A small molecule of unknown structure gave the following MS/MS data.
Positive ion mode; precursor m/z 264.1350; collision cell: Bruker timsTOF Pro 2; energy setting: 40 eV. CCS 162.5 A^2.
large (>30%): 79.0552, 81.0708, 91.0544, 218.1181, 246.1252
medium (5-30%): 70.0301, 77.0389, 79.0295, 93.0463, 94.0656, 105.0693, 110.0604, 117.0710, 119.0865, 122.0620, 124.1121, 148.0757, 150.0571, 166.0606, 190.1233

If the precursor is [M+H]+, then M = 264.1350 - 1.0073 = 263.1277 Da.
Accurate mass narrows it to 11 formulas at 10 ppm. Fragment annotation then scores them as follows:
C13H17N3O3 +2.8 ppm, 100%
C11H14FN7 -6.6 ppm, 82%
C7H18N7O2P +6.7 ppm, 99%
Result: C13H17N3O3 (+2.8 ppm, RDBE 7). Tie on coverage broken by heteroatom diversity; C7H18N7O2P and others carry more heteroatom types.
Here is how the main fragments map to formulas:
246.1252 C13H16N3O2+, loss of water (H2O)
110.0604 C6H8NO+, loss of C7H10N2O2
91.0544 C7H7+, loss of C6H11N3O3
81.0708 C6H9+, loss of C7H9N3O3
79.0552 C6H7+, loss of C7H11N3O3
Annotation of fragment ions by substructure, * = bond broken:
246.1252 *C(=O)c1ccc(N2CCOC3(CCCC3)C2)nn1
81.0708 *CC1(*)CCCC1
79.0552 *CC1(*)CCCC1
Confirmed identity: 6-{6-oxa-9-azaspiro[4.5]decan-9-yl}pyridazine-3-carboxylic acid, C13H17N3O3, C1CCC2(C1)CN(c1ccc(C(=O)O)nn1)CCO2
Isomers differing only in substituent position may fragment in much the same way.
